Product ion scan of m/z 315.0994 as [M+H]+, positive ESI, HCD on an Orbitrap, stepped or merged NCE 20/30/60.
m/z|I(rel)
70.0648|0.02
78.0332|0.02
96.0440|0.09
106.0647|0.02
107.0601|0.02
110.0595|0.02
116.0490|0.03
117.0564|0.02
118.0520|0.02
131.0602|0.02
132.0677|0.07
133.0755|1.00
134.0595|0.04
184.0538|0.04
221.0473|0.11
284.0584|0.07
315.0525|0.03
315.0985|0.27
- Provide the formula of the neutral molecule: C13H18N2O5S
- Proposed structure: Cc1cc(=O)c(OCC(=O)NCC2CCS(=O)(=O)C2)c[nH]1
